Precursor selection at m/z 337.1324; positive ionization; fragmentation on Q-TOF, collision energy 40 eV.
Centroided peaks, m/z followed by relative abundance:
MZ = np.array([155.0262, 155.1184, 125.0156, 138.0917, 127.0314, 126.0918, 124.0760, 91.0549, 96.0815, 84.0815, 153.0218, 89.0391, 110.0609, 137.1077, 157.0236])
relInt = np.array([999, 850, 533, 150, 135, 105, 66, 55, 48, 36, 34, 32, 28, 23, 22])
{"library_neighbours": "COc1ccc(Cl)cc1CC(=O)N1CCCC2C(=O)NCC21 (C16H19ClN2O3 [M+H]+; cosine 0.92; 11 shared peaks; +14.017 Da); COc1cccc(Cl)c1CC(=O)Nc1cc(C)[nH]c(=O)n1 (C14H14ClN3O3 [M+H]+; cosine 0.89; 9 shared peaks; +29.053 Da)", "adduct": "[M+H]+", "neutral_mass": "336.1241", "candidate_formulas": "C8H23ClFN6O3P (+2.8 ppm), C17H21ClN2O3 (+3.1 ppm), C10H23F3N4OS2 (-4.2 ppm), C13H19F3N4OS (+5.8 ppm), C9H18FN8O3P (+8.2 ppm); 66 CHNOPSFCl formulas within 10 ppm", "formula": "C17H21ClN2O3", "smiles": "COc1ccc(Cl)cc1CC(=O)N1CCCC2C(=O)N(C)CC21"}
